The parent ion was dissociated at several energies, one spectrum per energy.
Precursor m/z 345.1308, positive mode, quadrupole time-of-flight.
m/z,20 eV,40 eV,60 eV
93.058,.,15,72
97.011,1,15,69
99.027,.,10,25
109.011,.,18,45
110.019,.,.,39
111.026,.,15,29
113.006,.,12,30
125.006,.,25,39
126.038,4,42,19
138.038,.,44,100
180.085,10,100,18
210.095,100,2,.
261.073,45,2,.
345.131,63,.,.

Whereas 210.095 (C11H16NOS+) is the most intense fragment under gentle conditions, 138.038 (C7H8NS+) prevails under harsh ones.
{"adduct": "[M+H]+", "formula": "C15H24N2O3S2", "smiles": "CC1CN(S(=O)(=O)c2ccc(CCNC(=O)C(C)(C)C)s2)C1"}
